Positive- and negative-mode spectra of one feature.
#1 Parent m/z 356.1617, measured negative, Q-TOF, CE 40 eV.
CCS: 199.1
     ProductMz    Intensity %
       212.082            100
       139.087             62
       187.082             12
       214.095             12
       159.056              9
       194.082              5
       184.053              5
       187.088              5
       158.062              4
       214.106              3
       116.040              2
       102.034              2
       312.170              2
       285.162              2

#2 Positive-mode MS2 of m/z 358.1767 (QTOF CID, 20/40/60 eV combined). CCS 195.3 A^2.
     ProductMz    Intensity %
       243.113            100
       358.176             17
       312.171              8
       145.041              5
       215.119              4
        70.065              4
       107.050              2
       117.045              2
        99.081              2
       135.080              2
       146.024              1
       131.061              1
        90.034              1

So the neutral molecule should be 357.1690 from 356.1617 as [M-H]-, 357.1694 from 358.1767 as [M+H]+.
Formula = C19H23N3O4
Fragments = from the [M-H]- precursor, 212.082 C12H10N3O-; 184.053 C10H6N3O-; 159.056 C9H7N2O-; 158.062 C10H8NO-; 139.087 C7H11N2O-
Smiles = CC(C)(C)Cc1nc(-c2cccc(C(=O)N3CCCC3C(=O)O)c2)no1
